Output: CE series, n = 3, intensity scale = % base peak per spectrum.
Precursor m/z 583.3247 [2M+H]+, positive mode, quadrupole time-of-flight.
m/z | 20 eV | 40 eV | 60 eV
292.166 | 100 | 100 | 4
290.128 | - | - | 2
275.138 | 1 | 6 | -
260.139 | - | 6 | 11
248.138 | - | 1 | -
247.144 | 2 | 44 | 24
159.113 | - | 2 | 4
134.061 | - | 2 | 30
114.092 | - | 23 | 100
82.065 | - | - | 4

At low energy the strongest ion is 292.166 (C15H22N3O3+), but at high energy 114.092 (C6H12NO+) outgrows it.
Q: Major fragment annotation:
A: 292.166 C15H22N3O3+; 260.139 C14H18N3O2+; 247.144 C14H19N2O2+; 134.061 C8H8NO+; 114.092 C6H12NO+
Q: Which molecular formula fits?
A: C15H21N3O3
Q: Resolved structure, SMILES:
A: COCC1(C(N)=O)CCCN1C(=O)Cc1ccc(C)nc1
